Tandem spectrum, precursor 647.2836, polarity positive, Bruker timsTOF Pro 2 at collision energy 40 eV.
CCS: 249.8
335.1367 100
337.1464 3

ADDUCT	[2M+Na]+
FORMULA	C18H20N2O3
PRECURSOR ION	C36H40N4NaO6+
FRAGMENTS	335.1367 C18H20N2NaO3+
